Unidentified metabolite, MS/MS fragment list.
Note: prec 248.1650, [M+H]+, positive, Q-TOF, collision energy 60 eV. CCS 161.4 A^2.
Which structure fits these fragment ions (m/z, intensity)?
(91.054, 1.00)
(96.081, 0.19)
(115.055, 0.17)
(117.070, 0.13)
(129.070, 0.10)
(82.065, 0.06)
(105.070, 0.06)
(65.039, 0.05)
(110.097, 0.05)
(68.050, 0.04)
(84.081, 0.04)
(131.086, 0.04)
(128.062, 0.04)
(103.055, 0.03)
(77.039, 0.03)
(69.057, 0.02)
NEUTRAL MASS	247.1572
DIAGNOSTIC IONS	91.054 = benzyl/tropylium, 84.081 = tetrahydropyridinium (piperidine type)
FORMULA	C15H21NO2
RDBE	6
GROUPS	carboxylic acid, tertiary amine, benzene ring, piperidine
SMILES	CC(C(=O)O)N1CCC(Cc2ccccc2)CC1
